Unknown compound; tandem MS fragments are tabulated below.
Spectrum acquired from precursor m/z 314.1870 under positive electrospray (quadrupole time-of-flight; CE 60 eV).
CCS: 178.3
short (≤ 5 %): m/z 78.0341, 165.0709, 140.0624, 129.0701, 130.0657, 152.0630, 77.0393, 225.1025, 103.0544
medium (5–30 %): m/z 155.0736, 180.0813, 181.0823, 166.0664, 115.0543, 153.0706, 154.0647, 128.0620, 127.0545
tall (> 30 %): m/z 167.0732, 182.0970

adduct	[M+H]+
formula	C18H23N3O2
smiles	CCC(CO)NC(=O)NC(C)c1ccc(-c2cccnc2)cc1
